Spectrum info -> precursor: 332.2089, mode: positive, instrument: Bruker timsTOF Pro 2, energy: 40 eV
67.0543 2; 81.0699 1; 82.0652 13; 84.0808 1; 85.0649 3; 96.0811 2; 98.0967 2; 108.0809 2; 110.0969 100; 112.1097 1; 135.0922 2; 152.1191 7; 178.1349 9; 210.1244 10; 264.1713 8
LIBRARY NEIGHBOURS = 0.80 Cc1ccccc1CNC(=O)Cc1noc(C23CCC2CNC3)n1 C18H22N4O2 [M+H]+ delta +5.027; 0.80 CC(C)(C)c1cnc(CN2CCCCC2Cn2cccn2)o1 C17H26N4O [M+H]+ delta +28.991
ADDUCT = [M+H]+
CANDIDATE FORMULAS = C12H28F3N5S (-0.4 ppm), C14H26FN5O3 (-1.0 ppm), C17H25N5O2 (+2.4 ppm), C14H29ClF3N3 (+4.3 ppm), C12H26ClN9 (+5.0 ppm); 17 CHNOPSFCl formulas within 10 ppm
FORMULA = C17H25N5O2
PRECURSOR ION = C17H26N5O2+
FRAGMENTS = 210.1244 C10H16N3O2+, 110.0969 C7H12N+, 82.0652 C5H8N+
SMILES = c1cnn(CC2CCCCN2Cc2noc(C3CCOCC3)n2)c1
